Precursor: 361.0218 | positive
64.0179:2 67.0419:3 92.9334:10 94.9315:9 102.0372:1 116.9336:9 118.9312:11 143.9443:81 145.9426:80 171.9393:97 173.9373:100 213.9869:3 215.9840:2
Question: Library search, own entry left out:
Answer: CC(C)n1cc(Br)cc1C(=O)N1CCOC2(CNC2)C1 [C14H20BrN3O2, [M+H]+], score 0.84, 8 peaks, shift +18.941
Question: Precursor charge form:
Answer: [M+H]+
Question: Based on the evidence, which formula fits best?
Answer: C13H17BrN2O3S
Question: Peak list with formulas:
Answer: 171.9393 C5H3BrNO+, 143.9443 C4H3BrN+
Question: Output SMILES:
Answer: CC(C)n1cc(Br)cc1C(=O)NC1(C(=O)O)CCSC1
Question: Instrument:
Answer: Bruker timsTOF Pro 2
Question: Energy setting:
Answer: 60 eV
Question: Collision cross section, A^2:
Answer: 175.1
